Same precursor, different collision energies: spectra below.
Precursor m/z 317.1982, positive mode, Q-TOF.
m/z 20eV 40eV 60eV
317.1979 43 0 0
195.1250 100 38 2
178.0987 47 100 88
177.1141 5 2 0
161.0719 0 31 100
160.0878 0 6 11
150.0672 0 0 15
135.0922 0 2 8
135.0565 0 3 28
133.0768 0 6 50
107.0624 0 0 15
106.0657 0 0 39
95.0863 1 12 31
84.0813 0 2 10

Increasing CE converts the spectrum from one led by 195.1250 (C9H15N4O+) to one led by 161.0719 (C9H9N2O+).
The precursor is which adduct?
[M+H]+
Major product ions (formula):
195.1250 C9H15N4O+; 178.0987 C9H12N3O+; 161.0719 C9H9N2O+; 160.0878 C9H10N3+; 150.0672 C7H8N3O+; 135.0565 C7H7N2O+; 133.0768 C8H9N2+; 107.0624 C6H7N2+
Identify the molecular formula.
C17H24N4O2
Structure, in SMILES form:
NC(=O)c1cn[nH]c1C1CCCCN1C(=O)CC1=CCCCC1
